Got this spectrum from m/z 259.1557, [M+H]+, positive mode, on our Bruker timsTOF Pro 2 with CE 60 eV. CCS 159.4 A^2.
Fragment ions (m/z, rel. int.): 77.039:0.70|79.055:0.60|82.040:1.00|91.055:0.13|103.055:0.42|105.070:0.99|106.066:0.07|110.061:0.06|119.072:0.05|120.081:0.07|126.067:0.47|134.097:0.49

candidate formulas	C14H18N4O (+1.4 ppm), C14H26S2 (+3.2 ppm), C13H22O5 (+6.6 ppm), C7H15FN10 (+7.4 ppm); 10 CHNOPSFCl formulas within 10 ppm
formula	C14H18N4O
fragments	134.097 C9H12N+, 126.067 C5H8N3O+, 105.070 C8H9+, 82.040 C3H4N3+, 77.039 C6H5+
name	2,6-dimethyl-N-({5H,6H,8H-[1,2,4]triazolo[3,4-c][1,4]oxazin-3-yl}methyl)aniline
smiles	Cc1cccc(C)c1NCc1nnc2n1CCOC2
